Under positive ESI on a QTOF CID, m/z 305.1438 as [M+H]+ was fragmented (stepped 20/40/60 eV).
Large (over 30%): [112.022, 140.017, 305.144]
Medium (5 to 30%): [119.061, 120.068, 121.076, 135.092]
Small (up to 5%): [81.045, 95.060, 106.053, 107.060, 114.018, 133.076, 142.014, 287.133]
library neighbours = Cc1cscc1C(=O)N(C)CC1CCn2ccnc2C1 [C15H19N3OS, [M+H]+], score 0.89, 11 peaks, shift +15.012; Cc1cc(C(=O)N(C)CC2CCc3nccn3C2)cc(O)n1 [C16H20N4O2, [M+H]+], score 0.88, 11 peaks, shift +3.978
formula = C15H20N4OS
precursor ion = C15H21N4OS+
smiles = n1cc(C(=O)N(C)CC2CCc3nccn3C2)sc1CC
